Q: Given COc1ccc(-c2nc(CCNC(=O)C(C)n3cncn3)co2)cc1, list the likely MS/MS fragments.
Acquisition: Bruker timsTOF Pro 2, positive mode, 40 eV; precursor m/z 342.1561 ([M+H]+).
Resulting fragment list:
strong (>30%): 134.061 [C8H8NO+] 202.087 [C12H12NO2+] 174.092 [C11H12NO+]
medium (5-30%): 135.045 147.081 133.064 69.034 [C4H5O+] 190.086 [C11H12NO2+]
